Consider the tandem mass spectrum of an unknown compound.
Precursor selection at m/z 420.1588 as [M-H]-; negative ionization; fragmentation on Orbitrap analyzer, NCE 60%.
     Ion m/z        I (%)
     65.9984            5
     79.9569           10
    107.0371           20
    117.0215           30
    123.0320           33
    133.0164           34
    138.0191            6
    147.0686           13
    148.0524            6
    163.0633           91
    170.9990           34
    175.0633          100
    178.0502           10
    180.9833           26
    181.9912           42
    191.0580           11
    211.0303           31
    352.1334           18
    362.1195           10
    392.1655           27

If [M-H]- is correct, the neutral compound is 420.1588 + 1.0073 = 421.1661 Da.
Mass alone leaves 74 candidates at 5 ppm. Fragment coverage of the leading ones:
C14H28N7O4PS -0.1 ppm, 93%
C15H28ClN7O3S -0.5 ppm, 93%
C20H27N3O5S -2.5 ppm, 93%
Tie-break: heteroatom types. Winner C20H27N3O5S (-2.5 ppm, RDBE 9); runner-up C14H28N7O4PS needs more element kinds.
Proposed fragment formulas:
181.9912 C7H4NO3S-, loss of C13H22N2O2
175.0633 C10H9NO2-, loss of C10H17N2O3S
170.9990 C6H5NO3S-, loss of C14H21N2O2
163.0633 C9H9NO2-, loss of C11H17N2O3S
133.0164 C7H3NO2-, loss of C13H23N2O3S
Likely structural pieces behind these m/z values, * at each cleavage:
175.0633 *c1ccc2c(c1)NC(=O)C(CC)O2
163.0633 *CC1Oc2ccc(*)cc2NC1=O
Identified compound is 2-ETHYL-6-{[4-(PYRROLIDINE-1-CARBONYL)PIPERIDIN-1-YL]SULFONYL}-3,4-DIHYDRO-2H-1,4-BENZOXAZIN-3-ONE; C20H27N3O5S; CCC1Oc2ccc(S(=O)(=O)N3CCC(C(=O)N4CCCC4)CC3)cc2NC1=O
